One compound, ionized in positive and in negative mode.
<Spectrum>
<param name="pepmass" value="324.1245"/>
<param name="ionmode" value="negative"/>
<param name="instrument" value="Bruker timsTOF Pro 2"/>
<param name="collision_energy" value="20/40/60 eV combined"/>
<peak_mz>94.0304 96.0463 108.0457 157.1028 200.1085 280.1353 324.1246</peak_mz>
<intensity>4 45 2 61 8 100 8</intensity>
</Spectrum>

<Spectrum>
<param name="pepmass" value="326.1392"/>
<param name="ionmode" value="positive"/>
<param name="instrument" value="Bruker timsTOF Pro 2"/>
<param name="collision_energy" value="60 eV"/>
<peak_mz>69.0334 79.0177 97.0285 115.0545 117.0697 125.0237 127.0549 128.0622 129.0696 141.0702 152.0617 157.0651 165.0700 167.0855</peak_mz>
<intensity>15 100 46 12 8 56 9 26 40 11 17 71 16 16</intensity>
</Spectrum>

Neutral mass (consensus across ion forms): 325.1318 from 324.1245 as [M-H]-; 325.1319 from 326.1392 as [M+H]+
formula	C19H19NO4
fragments	from the [M-H]- precursor, 280.1353 C18H18NO2-, 200.1085 C13H14NO-, 157.1028 C12H13-, 96.0463 C5H6NO-, 94.0304 C5H4NO-
smiles	O=C(O)c1ccc(CNC(=O)C2CC23CCCc2ccccc23)o1
name	5-[({3',4'-dihydro-2'H-spiro[cyclopropane-1,1'-naphthalen]-3-yl}formamido)methyl]furan-2-carboxylic acid
